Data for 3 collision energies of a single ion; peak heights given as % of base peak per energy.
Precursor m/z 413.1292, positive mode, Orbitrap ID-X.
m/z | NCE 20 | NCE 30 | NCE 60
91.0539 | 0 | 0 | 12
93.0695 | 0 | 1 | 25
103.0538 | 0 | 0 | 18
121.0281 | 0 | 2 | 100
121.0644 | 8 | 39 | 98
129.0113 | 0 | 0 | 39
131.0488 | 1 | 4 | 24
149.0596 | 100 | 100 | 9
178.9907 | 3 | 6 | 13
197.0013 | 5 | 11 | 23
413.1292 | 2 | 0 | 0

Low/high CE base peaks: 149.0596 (C9H9O2+) / 121.0281 (C7H5O2+).
Which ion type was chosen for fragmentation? [M+H]+
Proposed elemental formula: C20H20N4O4S
Report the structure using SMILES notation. CCOc1ccccc1C(=O)N1CCN(C(=O)c2cnc3sccn3c2=O)CC1
